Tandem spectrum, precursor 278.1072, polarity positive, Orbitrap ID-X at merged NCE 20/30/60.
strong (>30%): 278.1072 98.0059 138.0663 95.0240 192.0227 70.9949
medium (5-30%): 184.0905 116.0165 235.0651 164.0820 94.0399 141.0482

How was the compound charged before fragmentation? [M+H]+. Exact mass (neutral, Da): 277.0997. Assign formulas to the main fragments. 235.0651 C10H11N4OS+, 184.0905 C8H14N3S+, 164.0820 C8H10N3O+, 141.0482 C6H9N2S+, 138.0663 C6H8N3O+, 98.0059 C4H4NS+, 95.0240 C4H3N2O+, 94.0399 C4H4N3+. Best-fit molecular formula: C12H15N5OS. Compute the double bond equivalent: 8. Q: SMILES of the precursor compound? O=C(c1ccn[nH]1)N1CCN(Cc2cscn2)CC1.
